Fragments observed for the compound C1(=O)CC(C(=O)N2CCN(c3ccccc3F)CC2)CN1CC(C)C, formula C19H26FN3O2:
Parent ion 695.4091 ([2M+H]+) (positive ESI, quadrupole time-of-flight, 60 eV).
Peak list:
263.1190 100 C14H16FN2O2+
86.0969 67 C5H12N+
137.1081 35
235.1441 27 C13H19N2O2+
348.2077 14 C19H27FN3O2+
112.1119 7 C7H14N+
71.0497 6 C4H7O+
